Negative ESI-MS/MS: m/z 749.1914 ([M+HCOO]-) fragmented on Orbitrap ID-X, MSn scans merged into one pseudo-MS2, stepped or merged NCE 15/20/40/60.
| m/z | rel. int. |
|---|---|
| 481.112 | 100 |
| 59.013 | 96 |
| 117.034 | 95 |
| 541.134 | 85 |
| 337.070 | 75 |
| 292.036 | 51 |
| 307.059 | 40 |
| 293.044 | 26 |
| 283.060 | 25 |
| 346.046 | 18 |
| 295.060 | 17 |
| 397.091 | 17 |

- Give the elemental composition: C33H36O17
- Assign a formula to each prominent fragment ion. 541.134 C27H25O12-; 481.112 C25H21O10-; 337.070 C19H13O6-; 307.059 C18H11O5-; 293.044 C17H9O5-; 292.036 C17H8O5-; 117.034 C8H5O-; 59.013 C2H3O2-
- Predicted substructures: ester, phenol, alcohol, methoxy, glycoside, benzene ring
- Write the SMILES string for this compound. COc1c(C2OCC(OC(C)=O)C(OC(C)=O)C2OC(C)=O)c(O)cc2oc(-c3ccc(OC4OC(CO)C(O)C(O)C4O)cc3)cc(=O)c12
